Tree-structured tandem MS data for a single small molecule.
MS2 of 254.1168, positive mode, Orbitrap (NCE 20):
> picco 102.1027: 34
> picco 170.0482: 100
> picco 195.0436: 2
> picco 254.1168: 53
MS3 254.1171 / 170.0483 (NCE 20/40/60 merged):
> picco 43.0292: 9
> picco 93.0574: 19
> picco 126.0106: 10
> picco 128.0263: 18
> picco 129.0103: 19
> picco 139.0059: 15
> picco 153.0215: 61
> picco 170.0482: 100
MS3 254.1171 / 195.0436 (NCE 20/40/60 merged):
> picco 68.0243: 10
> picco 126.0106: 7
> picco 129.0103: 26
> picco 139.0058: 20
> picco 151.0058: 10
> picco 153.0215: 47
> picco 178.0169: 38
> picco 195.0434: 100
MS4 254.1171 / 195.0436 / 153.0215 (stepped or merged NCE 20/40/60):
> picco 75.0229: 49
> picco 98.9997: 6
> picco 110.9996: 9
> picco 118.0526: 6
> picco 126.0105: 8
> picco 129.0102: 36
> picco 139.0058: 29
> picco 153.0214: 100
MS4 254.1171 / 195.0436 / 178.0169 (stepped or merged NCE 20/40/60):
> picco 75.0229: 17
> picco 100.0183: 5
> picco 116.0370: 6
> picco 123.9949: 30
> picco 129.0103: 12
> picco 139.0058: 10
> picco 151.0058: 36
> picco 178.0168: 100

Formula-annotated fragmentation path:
C11H17ClN5+, minus C4H8N2 gives C7H9ClN3+
C11H17ClN5+, minus C3H9N gives C8H8ClN4+, minus CH2N2 gives C7H6ClN2+
C11H17ClN5+, minus C3H9N gives C8H8ClN4+, minus H3N gives C8H5ClN3+
Ion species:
[M+H]+
Best-fit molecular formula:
C11H16ClN5
What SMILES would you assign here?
CC(C)N=C(N)N=C(N)Nc1ccc(Cl)cc1
What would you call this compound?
chlorguanide
